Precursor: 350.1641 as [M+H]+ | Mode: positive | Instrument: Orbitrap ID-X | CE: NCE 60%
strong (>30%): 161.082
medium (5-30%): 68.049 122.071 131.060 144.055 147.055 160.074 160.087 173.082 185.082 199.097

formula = C16H23N5O2S
groups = sulfonamide; piperazine
smiles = CCCCS(=O)(=O)N1CCN(c2ccc(-n3cccc3)nn2)CC1
